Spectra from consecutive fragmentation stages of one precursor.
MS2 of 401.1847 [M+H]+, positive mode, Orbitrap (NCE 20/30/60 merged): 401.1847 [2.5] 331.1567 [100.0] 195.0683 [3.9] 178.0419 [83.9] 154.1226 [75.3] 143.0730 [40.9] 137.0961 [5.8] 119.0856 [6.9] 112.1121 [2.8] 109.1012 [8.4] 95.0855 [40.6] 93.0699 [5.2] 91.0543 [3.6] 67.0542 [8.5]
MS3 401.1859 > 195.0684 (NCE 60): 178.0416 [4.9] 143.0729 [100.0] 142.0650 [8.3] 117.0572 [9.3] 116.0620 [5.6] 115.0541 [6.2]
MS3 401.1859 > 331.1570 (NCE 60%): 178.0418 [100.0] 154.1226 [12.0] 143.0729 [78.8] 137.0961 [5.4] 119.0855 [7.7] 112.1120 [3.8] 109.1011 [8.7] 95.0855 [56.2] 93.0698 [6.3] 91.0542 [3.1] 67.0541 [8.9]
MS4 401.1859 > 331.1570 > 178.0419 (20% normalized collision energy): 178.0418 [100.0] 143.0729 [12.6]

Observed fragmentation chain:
C20H26ClN6O+ -(C10H14N4O)-> C10H12ClN2+
C20H26ClN6O+ -(CH2N4)-> C19H24ClN2O+ -(C9H15NO)-> C10H9ClN+
{"formula": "C20H25ClN6O", "class": "Organoheterocyclic compounds > Indoles and derivatives > Indoles", "smiles": "O=C(CC1(Cn2cnnn2)CCCCC1)NCCc1c[nH]c2ccc(Cl)cc12"}
